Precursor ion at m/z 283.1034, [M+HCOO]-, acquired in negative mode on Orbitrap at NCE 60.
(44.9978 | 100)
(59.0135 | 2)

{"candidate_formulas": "C9H18O7 (-0.2 ppm), C10H17ClF2N2 (+1.5 ppm), C10H22O2S2 (-3.9 ppm), C8H13F3N4O (+4.4 ppm), C8H16F2N4S (-4.9 ppm)", "formula": "C9H18O7", "fragments": "44.9978 CHO2-", "rdbe": "1", "class": "Organooxygen compounds", "smiles": "CC(O)COC1OC(CO)C(O)C(O)C1O"}
